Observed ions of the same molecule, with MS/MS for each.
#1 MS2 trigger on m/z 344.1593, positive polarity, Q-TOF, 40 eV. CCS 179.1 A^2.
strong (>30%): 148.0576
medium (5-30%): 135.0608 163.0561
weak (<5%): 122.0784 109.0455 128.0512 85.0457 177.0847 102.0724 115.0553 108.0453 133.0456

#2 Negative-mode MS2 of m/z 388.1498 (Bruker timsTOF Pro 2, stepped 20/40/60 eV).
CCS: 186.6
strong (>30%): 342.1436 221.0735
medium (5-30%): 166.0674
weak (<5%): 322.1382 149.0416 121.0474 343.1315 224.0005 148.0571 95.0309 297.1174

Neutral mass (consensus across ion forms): 343.1520 from 344.1593 as [M+H]+, 343.1516 from 388.1498 as [M+HCOO]-
formula: C16H20F3N3O2
fragments: from the [M+H]+ precursor, 148.0576 C6H8F2NO+; 135.0608 C9H8F+; 128.0512 C6H7FNO+; 122.0784 C5H10F2N+; 85.0457 C5H6F+
smiles: NC(=O)C(CNC(=O)N1CCC(F)(F)CC1)Cc1ccc(F)cc1
